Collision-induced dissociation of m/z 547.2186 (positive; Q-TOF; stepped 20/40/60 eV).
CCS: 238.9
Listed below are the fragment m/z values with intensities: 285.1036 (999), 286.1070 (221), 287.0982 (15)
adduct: [2M+Na]+
formula: C14H18N2OS
fragments: 285.1036 C14H18N2NaOS+
